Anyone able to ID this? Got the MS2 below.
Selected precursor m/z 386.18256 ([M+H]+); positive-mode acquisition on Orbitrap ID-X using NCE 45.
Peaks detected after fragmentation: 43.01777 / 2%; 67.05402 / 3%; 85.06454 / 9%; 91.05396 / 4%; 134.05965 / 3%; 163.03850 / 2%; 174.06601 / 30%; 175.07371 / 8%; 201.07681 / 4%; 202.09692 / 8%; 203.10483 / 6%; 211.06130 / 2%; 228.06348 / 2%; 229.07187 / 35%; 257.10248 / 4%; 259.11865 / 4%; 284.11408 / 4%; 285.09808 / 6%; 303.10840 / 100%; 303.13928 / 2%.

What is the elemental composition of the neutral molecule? C19H23N5O4. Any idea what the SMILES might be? CCOc1ccc(N2CCn3c2nnc(C(=O)NCC2CCCO2)c3=O)cc1.
